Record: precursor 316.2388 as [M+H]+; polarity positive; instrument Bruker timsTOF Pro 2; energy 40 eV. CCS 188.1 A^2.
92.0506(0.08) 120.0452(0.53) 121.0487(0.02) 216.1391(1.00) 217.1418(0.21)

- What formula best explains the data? C19H29N3O
- Candidate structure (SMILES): CC1CCC(Nc2ccc(C(=O)N3CCN(C)CC3)cc2)CC1
- So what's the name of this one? N-(4-methylcyclohexyl)-4-(4-methylpiperazine-1-carbonyl)aniline
